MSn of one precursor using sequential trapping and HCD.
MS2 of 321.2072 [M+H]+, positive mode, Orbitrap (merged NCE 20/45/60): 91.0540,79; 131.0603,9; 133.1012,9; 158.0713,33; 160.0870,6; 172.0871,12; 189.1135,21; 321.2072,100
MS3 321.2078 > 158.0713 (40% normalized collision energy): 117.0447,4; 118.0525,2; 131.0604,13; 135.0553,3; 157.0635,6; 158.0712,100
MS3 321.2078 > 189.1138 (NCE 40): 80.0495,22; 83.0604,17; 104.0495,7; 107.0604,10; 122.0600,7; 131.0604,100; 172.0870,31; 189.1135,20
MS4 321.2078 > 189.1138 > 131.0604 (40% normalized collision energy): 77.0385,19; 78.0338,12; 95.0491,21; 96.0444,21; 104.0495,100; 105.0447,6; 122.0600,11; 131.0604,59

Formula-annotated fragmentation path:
C20H25N4+ -(C11H17N)-> C9H8N3+
C20H25N4+ -(C10H12)-> C10H13N4+ -(C2H6N2)-> C8H7N2+
Formula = C20H24N4
Smiles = Cc1nccn1-c1ncccc1CNC(c1ccccc1)C(C)C
